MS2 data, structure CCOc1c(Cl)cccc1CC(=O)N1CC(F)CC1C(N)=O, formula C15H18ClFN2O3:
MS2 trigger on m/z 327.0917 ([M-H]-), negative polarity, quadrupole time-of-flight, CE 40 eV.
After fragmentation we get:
189.0679:100 159.0572:62[C6H8FN2O2-] 216.0770:46 158.0472:29 132.0452:12[C8H6NO-] 133.0611:9 160.0400:9[C9H6NO2-] 175.0467:7
